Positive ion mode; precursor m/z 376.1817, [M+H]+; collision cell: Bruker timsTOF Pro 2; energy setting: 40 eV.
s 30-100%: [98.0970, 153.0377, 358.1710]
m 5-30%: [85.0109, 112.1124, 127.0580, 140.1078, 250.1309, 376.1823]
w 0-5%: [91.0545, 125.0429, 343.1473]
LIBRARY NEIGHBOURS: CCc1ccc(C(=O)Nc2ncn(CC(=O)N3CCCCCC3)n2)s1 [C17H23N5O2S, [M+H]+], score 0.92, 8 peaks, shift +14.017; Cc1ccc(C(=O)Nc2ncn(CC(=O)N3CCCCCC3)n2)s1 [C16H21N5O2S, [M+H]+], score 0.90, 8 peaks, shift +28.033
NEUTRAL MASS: 375.1729
FORMULA: C18H25N5O2S
FRAGMENTS: 358.1710 C18H24N5OS+, 153.0377 C8H9OS+, 98.0970 C6H12N+
SMILES: CC(C)c1ccc(C(=O)Nc2ncn(CC(=O)N3CCCCCC3)n2)s1
